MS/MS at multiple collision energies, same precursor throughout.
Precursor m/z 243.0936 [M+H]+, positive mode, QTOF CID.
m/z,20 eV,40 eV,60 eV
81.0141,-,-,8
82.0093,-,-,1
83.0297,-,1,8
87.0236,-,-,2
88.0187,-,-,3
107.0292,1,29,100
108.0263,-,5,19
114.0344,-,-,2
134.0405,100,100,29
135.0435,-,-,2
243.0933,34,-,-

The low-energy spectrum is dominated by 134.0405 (C8H5FN+), the high-energy spectrum by 107.0292 (C7H4F+).
1. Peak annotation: 134.0405 C8H5FN+; 107.0292 C7H4F+
2. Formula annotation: C14H11FN2O
3. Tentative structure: Cc1cccn(Cc2ccc(C#N)cc2F)c1=O
